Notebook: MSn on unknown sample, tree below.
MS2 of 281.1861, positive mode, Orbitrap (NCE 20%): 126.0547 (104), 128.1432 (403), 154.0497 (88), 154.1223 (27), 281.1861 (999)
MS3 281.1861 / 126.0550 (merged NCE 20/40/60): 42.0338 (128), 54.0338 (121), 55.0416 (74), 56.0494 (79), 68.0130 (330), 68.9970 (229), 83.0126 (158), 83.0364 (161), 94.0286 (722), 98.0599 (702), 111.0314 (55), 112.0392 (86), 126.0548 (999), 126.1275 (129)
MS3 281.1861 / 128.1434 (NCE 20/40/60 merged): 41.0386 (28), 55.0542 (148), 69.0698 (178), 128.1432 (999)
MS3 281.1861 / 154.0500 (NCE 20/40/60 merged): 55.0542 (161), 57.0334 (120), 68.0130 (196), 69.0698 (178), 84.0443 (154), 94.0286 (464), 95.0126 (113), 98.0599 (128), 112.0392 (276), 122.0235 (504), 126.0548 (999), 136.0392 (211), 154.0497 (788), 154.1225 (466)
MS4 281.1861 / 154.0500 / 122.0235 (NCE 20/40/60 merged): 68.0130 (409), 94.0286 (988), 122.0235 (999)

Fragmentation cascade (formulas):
C15H25N2O3+, minus C9H17NO gives C6H8NO2+
C15H25N2O3+, minus C7H7NO3 gives C8H18N+
C15H25N2O3+, minus C8H17N gives C7H8NO3+, minus CH4O gives C6H4NO2+
adduct	[M+H]+
formula	C15H24N2O3
smiles	CCC1CCCN(C(=O)CCc2cc(OC)no2)CC1
name	1-(4-ethylazepan-1-yl)-3-(3-methoxy-1,2-oxazol-5-yl)propan-1-one
